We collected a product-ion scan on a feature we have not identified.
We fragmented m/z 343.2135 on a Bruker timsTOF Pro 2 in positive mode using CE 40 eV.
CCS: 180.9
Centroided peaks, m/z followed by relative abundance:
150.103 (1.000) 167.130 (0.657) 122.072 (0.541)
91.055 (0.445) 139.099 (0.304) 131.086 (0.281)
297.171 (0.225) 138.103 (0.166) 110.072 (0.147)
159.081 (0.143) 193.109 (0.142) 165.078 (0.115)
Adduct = [M+H]+
Formula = C19H26N4O2
Smiles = Cn1c(CNC(=O)C(C)(O)CCc2ccccc2)nnc1C1CCC1
Name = N-[(5-cyclobutyl-4-methyl-4H-1,2,4-triazol-3-yl)methyl]-2-hydroxy-2-methyl-4-phenylbutanamide
